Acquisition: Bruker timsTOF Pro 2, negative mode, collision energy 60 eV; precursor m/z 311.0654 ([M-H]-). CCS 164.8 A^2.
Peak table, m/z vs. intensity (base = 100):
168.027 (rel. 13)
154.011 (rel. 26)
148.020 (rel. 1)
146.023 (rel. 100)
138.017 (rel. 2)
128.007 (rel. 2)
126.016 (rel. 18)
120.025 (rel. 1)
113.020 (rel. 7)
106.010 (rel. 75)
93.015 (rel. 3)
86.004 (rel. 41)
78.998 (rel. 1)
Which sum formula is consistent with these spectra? C14H11F3N2O3
Give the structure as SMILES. O=C(CCNC(=O)c1ccco1)Nc1ccc(F)c(F)c1F
